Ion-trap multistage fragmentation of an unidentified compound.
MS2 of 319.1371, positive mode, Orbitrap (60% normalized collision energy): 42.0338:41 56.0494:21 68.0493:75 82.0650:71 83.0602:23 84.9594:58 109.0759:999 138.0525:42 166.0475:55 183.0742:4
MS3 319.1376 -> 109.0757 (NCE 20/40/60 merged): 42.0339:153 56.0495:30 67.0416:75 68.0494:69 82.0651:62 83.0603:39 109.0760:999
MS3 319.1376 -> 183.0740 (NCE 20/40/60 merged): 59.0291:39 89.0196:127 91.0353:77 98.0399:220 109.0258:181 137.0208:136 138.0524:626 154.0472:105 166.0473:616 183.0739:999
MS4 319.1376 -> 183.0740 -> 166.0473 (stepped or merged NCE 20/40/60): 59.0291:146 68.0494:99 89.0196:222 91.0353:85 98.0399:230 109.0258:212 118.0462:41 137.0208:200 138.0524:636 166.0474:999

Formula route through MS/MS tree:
C13H18F3N4O2+ -(C7H9F3N2O2)-> C6H9N2+
C13H18F3N4O2+ -(C7H8N2O)-> C6H10F3N2O+ -(H3N)-> C6H7F3NO+
Adduct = [M+H]+
Formula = C13H17F3N4O2
Smiles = CC(C(=O)N1CC(C(N)=O)C(C(F)(F)F)C1)c1cnn(C)c1
